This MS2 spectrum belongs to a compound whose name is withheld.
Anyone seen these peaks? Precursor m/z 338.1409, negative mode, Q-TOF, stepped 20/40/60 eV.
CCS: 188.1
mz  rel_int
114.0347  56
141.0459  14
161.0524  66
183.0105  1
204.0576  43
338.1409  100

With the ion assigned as [M-H]-, the free molecule has mass 338.1409 + 1.0073 = 339.1482.
Mass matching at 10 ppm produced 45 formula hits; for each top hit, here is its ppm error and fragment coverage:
C13H21N7O2S +1.3 ppm, 76%
C18H18FN5O -4.0 ppm, 100%
C14H22N5O3P +6.3 ppm, 99%
C15H19F2N5O2 -7.4 ppm, 100%
C13H18FN7O3 +7.8 ppm, 99%
Both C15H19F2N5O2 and C18H18FN5O rationalize the MS/MS pattern to the same extent, and the correct formula is C18H18FN5O (-4.0 ppm, RDBE 12).
Breaking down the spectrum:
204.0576 C10H7FN3O-, loss of C8H10N2
161.0524 C9H6FN2-, loss of C9H11N3O
141.0459 C9H5N2-, loss of C9H12FN3O
Fragment-to-structure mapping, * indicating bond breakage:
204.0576 *NC(=O)c1ccc(-n2cccn2)c(F)c1
161.0524 *c1ccc(-n2cccn2)c(F)c1
141.0459 *c1ccc(-n2cccn2)c(*)c1
The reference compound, c1c(C(=O)NC2CCCc3c2cnn3C)ccc(-n2cccn2)c1F, has the formula C18H18FN5O.
